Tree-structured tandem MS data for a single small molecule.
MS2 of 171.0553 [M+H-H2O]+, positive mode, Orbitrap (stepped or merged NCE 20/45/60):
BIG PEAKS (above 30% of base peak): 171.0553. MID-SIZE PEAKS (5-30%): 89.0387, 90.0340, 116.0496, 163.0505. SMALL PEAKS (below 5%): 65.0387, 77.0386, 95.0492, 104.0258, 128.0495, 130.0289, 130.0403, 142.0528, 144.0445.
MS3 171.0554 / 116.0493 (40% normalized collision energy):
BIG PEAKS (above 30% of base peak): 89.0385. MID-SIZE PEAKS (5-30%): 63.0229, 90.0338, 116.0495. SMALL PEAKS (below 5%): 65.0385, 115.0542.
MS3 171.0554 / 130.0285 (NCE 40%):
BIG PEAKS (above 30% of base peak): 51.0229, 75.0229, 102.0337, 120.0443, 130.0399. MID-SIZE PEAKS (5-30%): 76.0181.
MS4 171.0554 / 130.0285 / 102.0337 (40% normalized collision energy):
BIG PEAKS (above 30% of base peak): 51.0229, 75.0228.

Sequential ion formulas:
C10H7N2O+, minus C2HNO gives C8H6N+
C10H7N2O+, minus C2H3N gives C8H4NO+, minus CO gives C7H4N+
FORMULA	C10H8N2O2
SMILES	O=C(O)c1ccccc1-n1cccn1
NAME	2-(1H-pyrazol-1-yl)benzoic acid
